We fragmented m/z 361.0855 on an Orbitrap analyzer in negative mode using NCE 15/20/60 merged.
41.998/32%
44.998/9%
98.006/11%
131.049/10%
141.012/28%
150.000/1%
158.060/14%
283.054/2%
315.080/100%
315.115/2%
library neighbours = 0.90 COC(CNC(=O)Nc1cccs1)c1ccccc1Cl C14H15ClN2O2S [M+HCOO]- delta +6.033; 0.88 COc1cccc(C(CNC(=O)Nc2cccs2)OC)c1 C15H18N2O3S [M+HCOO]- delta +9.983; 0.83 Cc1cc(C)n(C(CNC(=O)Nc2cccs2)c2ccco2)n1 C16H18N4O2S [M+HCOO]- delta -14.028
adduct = [M+HCOO]-
formula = C16H16N2O3S
fragments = 315.080 C16H15N2O3S-; 158.060 C10H8NO-; 141.012 C5H5N2OS-; 98.006 C4H4NS-; 41.998 CNO-
diagnostic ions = 41.998 = cyanate
smiles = COC(CNC(=O)Nc1cccs1)c1cc2ccccc2o1
